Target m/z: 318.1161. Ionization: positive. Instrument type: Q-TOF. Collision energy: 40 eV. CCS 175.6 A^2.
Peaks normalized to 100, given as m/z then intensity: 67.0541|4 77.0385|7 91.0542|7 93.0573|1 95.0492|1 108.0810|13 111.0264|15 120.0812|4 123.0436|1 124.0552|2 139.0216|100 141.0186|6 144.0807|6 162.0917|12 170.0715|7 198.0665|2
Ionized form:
[M+H]+
Empirical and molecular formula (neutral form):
C17H19NO3S
Inferred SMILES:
Cc1ccc(S(=O)(=O)CCC(=O)Nc2ccccc2C)cc1
